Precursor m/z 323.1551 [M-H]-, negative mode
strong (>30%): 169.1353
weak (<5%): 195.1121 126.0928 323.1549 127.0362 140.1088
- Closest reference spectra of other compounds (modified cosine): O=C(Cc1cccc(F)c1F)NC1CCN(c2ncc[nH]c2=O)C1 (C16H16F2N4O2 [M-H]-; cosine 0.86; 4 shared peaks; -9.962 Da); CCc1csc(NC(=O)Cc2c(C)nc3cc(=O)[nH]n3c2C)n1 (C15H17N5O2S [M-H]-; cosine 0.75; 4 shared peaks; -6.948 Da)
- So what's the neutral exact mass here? 324.1620
- Molecular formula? C15H24N4O2S
- Assigned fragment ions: 195.1121 C10H15N2O2-; 169.1353 C9H17N2O-; 126.0928 C7H12NO-
- Library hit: 2-cyclopentyl-N-[2-({[(4-methyl-1,3-thiazol-5-yl)methyl]carbamoyl}amino)ethyl]acetamide
- Identify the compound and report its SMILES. Cc1ncsc1CNC(=O)NCCNC(=O)CC1CCCC1
- MS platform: Bruker timsTOF Pro 2
- CE: stepped 20/40/60 eV
- CCS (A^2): 178.9
